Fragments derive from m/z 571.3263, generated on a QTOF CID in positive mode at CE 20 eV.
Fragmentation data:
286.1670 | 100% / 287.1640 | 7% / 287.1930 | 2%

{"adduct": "[2M+H]+", "formula": "C15H19N5O", "precursor_ion": "C30H39N10O2+", "fragments": "286.1670 C15H20N5O+"}
